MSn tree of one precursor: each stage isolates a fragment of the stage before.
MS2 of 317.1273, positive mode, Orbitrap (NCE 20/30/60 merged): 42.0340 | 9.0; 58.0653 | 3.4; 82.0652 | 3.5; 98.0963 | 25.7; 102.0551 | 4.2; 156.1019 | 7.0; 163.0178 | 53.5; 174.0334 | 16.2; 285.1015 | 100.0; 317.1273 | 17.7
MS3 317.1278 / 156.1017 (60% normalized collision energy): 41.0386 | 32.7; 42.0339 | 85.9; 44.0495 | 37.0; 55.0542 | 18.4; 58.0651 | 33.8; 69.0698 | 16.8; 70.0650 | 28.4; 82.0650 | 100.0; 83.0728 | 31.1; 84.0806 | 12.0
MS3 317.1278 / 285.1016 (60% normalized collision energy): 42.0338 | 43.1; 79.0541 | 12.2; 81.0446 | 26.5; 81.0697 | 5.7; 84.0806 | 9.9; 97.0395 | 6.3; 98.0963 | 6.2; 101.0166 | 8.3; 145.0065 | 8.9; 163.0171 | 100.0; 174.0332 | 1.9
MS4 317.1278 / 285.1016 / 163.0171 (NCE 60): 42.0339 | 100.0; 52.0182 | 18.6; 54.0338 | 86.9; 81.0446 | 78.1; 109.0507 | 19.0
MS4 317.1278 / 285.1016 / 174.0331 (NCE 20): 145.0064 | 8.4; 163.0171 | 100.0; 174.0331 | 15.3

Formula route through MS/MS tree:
C12H21N4O4S+, minus C4H7N3O2S gives C8H14NO2+
C12H21N4O4S+, minus CH4O gives C11H17N4O3S+, minus C6H9NO gives C5H8N3O2S+
{"adduct": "[M+H]+", "formula": "C12H20N4O4S", "smiles": "COC(=O)N1CCC(CNS(=O)(=O)c2cn(C)cn2)CC1"}
